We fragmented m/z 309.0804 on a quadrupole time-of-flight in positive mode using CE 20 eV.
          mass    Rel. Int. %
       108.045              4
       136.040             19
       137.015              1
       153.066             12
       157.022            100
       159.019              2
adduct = [M+H]+
neutral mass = 308.0728
formula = C15H14ClFN2O2
fragments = 157.022 C8H7ClF+; 153.066 C7H9N2O2+; 136.040 C7H6NO2+; 108.045 C6H6NO+
smiles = O=C(NC(C)c1ccc(F)cc1Cl)c1conc1C1CC1
